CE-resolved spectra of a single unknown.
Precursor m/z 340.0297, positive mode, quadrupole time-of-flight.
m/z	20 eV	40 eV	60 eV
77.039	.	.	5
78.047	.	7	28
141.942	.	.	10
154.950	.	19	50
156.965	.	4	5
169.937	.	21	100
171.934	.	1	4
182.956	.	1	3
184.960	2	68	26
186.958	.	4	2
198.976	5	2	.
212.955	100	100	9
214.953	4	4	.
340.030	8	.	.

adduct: [M+H]+
fragments: 212.955 C8H6BrO2+; 184.960 C7H6BrO+; 154.950 C6H4Br+; 78.047 C6H6+
formula: C13H14BrN3O3
smiles: COc1cc(Br)cc(C(=O)N(C)Cc2noc(C)n2)c1
